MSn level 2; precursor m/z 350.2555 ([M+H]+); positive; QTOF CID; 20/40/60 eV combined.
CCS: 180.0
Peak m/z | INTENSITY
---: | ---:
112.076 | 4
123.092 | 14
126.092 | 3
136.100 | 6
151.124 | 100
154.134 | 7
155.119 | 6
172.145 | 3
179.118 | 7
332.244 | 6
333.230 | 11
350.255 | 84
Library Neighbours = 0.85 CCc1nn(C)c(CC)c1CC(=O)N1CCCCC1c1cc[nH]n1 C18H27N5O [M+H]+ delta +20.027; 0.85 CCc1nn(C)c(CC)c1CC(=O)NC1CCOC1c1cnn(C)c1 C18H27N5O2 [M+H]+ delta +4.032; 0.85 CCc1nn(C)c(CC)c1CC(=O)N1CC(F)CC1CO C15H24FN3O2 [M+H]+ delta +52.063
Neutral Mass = 349.2478
Formula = C18H31N5O2
Fragments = 333.230 C18H29N4O2+; 332.244 C18H30N5O+; 179.118 C10H15N2O+; 155.119 C8H15N2O+; 154.134 C8H16N3+; 151.124 C9H15N2+; 136.100 C8H12N2+; 123.092 C7H11N2+
Neutral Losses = H3N (ammonia) to 333.230, H2O (water) to 332.244
Smiles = O=C(Cc1c(CC)nn(C)c1CC)N1CCCC(C(=O)NCCN)C1
